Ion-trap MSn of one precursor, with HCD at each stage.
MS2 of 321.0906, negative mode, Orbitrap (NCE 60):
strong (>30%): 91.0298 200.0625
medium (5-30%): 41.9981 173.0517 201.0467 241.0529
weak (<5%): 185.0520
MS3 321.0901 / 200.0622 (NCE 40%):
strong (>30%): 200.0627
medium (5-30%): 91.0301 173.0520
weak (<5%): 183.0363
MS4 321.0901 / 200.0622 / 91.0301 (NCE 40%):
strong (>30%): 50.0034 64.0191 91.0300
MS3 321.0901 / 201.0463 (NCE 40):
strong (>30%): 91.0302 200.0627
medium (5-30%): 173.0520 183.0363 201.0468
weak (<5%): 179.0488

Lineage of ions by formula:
C16H10FN6O-, minus C5H3N3O gives C11H7FN3-, minus C6H4FN gives C5H3N2-
ADDUCT: [M-H]-
FORMULA: C16H11FN6O
CLASS: Diazanaphthalenes / Benzodiazines
SMILES: O=C(NNc1nc2cc(F)ccc2n2cccc12)c1cnccn1
